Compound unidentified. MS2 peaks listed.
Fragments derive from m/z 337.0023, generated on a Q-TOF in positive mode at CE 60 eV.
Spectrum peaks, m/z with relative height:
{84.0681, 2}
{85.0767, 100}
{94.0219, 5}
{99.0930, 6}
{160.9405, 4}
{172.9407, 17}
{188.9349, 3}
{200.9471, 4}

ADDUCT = [M+H]+
FORMULA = C11H14BrFN2O2S
SMILES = CC1CNCCN1S(=O)(=O)c1c(F)cccc1Br
